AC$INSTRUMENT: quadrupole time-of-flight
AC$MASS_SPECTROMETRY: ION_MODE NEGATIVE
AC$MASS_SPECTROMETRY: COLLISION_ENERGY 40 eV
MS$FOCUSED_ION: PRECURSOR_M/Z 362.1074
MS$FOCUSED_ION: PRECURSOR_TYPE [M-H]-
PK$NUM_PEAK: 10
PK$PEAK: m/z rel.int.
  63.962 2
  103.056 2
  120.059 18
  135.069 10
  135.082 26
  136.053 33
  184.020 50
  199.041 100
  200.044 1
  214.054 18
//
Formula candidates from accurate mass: C18H21NO5S (+1.7 ppm), C16H23F2NO2S2 (+2.3 ppm), C10H18ClN9O4 (-6.5 ppm), C14H17N7O3S (+9.1 ppm); 94 CHNOPSFCl formulas within 10 ppm
Molecular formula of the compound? C18H21NO5S
Substructures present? carboxylic acid, methoxy, sulfonamide, benzene ring
Annotated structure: COc1c(C)cc(S(=O)(=O)NC(Cc2ccccc2)C(=O)O)cc1C
